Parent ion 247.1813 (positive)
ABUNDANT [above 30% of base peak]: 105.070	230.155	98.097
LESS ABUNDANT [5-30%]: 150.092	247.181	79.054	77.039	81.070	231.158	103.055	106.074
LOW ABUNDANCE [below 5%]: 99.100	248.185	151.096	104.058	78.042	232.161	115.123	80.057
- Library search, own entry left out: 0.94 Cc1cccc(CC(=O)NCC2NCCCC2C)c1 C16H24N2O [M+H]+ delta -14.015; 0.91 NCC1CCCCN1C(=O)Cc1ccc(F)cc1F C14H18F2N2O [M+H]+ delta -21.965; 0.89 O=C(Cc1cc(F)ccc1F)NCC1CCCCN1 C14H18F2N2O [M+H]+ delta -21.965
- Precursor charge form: [M+H]+
- Which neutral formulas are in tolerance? C15H22N2O (+3.3 ppm), C13H27O2P (-3.4 ppm), C14H27ClO (-4.1 ppm); 5 CHNOPSFCl formulas within 10 ppm
- Formula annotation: C15H22N2O
- In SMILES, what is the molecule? CC(C(=O)NC1CCCCC1N)c1ccccc1
- Identified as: rac-N-[(1R,2R)-2-aminocyclohexyl]-2-phenylpropanamide
- Instrument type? Bruker timsTOF Pro 2
- Collision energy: stepped 20/40/60 eV
- CCS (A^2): 160.6
